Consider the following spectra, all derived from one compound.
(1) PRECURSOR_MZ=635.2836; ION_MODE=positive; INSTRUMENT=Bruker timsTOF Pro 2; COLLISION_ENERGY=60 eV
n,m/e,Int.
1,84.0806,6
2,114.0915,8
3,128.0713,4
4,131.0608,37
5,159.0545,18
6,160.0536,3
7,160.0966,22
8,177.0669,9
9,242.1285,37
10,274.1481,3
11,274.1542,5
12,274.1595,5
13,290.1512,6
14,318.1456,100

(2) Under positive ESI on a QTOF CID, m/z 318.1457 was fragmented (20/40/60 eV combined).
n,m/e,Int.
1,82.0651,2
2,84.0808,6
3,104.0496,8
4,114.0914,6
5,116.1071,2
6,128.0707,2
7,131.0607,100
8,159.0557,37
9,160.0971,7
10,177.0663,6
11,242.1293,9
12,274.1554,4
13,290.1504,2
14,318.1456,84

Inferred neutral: 317.1382 from 635.2836 as [2M+H]+, 317.1384 from 318.1457 as [M+H]+
{"formula": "C16H19N3O4", "fragments": "from the [M+H]+ precursor, 242.1293 C14H16N3O+; 160.0971 C7H14NO3+; 159.0557 C9H7N2O+; 131.0607 C8H7N2+; 114.0914 C6H12NO+", "smiles": "COCC1(C(=O)O)CCCN1C(=O)Cc1c[nH]c2ncccc12"}
